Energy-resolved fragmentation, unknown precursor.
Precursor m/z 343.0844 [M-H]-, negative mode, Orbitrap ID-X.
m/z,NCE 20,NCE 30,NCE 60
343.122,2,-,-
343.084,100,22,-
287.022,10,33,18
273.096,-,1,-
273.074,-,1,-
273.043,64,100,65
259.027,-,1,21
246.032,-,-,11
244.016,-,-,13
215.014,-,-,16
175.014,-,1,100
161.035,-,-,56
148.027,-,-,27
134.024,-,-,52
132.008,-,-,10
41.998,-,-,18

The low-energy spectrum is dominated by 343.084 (C18H16ClN2O3-), the high-energy spectrum by 175.014 (C8H3N2O3-).
{"fragments": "287.022 C14H8ClN2O3-; 273.043 C14H10ClN2O2-; 259.027 C13H8ClN2O2-; 246.032 C13H9ClNO2-; 244.016 C13H7ClNO2-; 175.014 C8H3N2O3-; 161.035 C8H5N2O2-; 148.027 C7H4N2O2-", "formula": "C18H17ClN2O3", "smiles": "c1(NC(=O)c2cccc(Cl)c2)ccc2c(c1)OCC(C)(C)C(=O)N2"}
